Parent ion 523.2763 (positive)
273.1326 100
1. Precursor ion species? [2M+Na]+
2. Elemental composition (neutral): C12H18N4O2
3. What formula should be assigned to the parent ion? C24H36N8NaO4+
4. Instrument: Bruker timsTOF Pro 2
5. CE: 20 eV
6. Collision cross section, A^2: 230.2
